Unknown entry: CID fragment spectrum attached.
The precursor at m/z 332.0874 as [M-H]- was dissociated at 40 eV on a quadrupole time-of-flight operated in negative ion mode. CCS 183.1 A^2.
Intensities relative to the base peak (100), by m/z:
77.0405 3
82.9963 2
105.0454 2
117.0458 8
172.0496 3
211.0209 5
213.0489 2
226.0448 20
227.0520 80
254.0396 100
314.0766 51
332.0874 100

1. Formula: C19H15N3OS
2. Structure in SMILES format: Cc1ccc2nc(-c3cccs3)c(NC(=O)c3ccccc3)n2c1
3. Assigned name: N-[6-methyl-2-(thiophen-2-yl)imidazo[1,2-a]pyridin-3-yl]benzamide
